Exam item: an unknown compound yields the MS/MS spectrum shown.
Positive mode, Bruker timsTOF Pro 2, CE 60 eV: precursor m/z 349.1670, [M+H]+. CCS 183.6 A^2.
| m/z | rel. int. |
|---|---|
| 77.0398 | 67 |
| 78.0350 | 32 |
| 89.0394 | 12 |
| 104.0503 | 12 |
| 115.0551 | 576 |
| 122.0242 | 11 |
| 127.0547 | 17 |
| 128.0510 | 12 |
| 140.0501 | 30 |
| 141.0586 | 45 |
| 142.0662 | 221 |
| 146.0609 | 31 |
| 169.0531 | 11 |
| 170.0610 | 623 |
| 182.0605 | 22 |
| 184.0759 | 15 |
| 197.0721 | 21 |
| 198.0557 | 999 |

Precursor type [M+H]+; M(neutral) = 349.1670 - 1.0073 = 348.1597 Da.
We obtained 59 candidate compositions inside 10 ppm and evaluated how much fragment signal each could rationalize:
C17H21FN4O3 -0.1 ppm, 100%
C18H25N2O3P -1.6 ppm, 100%
C20H20N4O2 +3.2 ppm, 100%
C15H21ClN8 +5.6 ppm, 100%
Fragment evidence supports C20H20N4O2 and C15H21ClN8 equally; accepted formula C20H20N4O2 at +3.2 ppm with RDBE 13.
Fragment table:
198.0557 C12H8NO2+, loss of C8H13N3
170.0610 C11H8NO+, loss of C9H13N3O
146.0609 C9H8NO+, loss of C11H13N3O
142.0662 C10H8N+, loss of C10H13N3O2
141.0586 C10H7N+, loss of C10H14N3O2
78.0350 C5H4N+, loss of C15H17N3O2
77.0398 C6H5+, loss of C14H16N4O2; phenyl
Substructures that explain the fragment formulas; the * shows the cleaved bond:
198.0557 *C(=O)c1cccnc1Oc1ccccc1
170.0610 *c1cccnc1Oc1ccccc1
78.0350 *c1cccnc1*
77.0398 *c1ccccc1
Record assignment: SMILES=O=C(c1cccnc1Oc1ccccc1)N1CCCC1Cn1cccn1; formula=C20H20N4O2
Isomeric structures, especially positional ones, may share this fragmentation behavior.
